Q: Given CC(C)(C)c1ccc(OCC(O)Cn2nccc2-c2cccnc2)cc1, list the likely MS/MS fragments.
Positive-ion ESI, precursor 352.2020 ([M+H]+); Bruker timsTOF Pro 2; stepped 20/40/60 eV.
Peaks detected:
117.058:2 131.061:3 146.072:6[C8H8N3+] 158.072:63[C9H8N3+] 186.103:17[C11H12N3+] 202.099:38[C11H12N3O+] 296.140:31[C17H18N3O2+] 352.204:100[C21H26N3O2+]
